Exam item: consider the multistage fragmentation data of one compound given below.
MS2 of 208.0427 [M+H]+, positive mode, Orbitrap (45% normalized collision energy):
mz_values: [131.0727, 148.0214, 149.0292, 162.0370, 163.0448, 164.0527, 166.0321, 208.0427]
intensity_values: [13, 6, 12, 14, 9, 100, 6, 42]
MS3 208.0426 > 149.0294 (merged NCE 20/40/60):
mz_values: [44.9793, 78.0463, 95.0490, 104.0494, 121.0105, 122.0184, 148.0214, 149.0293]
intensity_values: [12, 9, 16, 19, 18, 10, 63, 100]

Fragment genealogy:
C10H10NO2S+ -(C2H3O2)-> C8H7NS+
{"formula": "C10H9NO2S", "name": "3,4-dimethylthieno[2,3-b]pyridine-2-carboxylic acid", "smiles": "Cc1ccnc2sc(C(=O)O)c(C)c12"}
